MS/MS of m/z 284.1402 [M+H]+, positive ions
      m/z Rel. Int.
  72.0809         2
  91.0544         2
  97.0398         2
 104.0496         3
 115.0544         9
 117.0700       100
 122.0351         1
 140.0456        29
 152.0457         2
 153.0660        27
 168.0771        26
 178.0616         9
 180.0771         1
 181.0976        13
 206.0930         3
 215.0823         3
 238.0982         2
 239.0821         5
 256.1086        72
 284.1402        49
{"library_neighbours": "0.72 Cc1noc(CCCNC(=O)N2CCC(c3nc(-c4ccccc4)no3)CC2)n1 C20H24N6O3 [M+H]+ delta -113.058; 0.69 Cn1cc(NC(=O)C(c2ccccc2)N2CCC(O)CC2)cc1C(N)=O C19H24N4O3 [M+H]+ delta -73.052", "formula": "C16H17N3O2", "neutral_losses": "C2H4 (ethylene) to 256.1086", "rdbe": "10", "smiles": "CCOC(=O)c1cnc(NC2(c3ccccc3)CC2)nc1", "instrument": "Orbitrap ID-X", "collision_energy": "NCE 30"}
